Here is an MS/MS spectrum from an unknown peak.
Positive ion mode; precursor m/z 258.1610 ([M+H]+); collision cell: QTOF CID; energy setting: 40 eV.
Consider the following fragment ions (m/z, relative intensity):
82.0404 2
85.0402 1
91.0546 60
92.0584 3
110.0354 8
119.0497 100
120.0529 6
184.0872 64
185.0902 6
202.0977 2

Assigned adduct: [M+H]+. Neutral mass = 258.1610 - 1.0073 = 257.1537 Da.
Formula: C15H19N3O, +3.5 ppm, RDBE 8 (one of 9 candidates at 10 ppm).
Candidate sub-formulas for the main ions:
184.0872 C11H10N3+, loss of C4H10O
119.0497 C8H7O+, loss of C7H13N3
110.0354 C4H4N3O+, loss of C11H16
91.0546 C7H7+, loss of C8H13N3O
Pieces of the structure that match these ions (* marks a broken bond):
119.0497 *C(=O)c1cccc(C)c1
110.0354 *C(=O)Nc1ccnn1*
91.0546 *c1cccc(C)c1
Identified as N-[1-(butan-2-yl)-1H-pyrazol-5-yl]-3-methylbenzamide (C15H19N3O); SMILES: CCC(C)n1nccc1NC(=O)c1cccc(C)c1
